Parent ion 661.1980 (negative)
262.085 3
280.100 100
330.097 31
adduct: [2M-H]-
neutral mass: 331.1031
formula: C15H16F3NO4
smiles: O=C(NC1CCC(C(=O)O)CC1)c1ccc(F)cc1OC(F)F
name: 4-[2-(difluoromethoxy)-4-fluorobenzamido]cyclohexane-1-carboxylic acid
instrument: Bruker timsTOF Pro 2
collision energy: 40 eV
ccs: 249.6
